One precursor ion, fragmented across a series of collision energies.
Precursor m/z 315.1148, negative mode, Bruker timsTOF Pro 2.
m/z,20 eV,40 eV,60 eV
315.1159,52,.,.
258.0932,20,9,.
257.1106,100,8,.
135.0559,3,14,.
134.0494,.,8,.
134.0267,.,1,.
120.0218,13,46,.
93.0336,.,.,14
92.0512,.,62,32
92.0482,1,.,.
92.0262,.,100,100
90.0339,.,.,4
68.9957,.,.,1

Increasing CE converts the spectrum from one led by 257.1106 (C15H14FN2O-) to one led by 92.0262 (C6H4O-).
adduct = [M-H]-
fragments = 258.0932 C15H13FNO2-; 257.1106 C15H14FN2O-; 120.0218 C7H4O2-; 93.0336 C6H5O-; 92.0262 C6H4O-
formula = C17H17FN2O3
smiles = Cc1ccc(CNC(=O)c2ccc(OCC(N)=O)cc2)cc1F
name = 4-(carbamoylmethoxy)-N-[(3-fluoro-4-methylphenyl)methyl]benzamide
